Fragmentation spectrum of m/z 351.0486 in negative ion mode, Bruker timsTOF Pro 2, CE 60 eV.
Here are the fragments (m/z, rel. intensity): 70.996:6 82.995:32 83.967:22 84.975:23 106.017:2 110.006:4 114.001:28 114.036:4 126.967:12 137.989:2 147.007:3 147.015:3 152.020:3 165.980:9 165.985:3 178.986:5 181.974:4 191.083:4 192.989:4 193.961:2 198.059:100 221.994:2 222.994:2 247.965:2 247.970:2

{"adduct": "[M-H]-", "formula": "C15H16N2O4S2", "smiles": "O=C(O)CN(C(=O)c1csc(-c2cccs2)n1)C1CCOCC1", "name": "2-[N-(oxan-4-yl)-1-[2-(thiophen-2-yl)-1,3-thiazol-4-yl]formamido]acetic acid"}
